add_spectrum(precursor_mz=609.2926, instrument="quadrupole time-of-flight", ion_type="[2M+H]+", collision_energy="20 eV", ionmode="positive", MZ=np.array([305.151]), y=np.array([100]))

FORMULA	C16H20N2O4
PRECURSOR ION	C32H41N4O8+
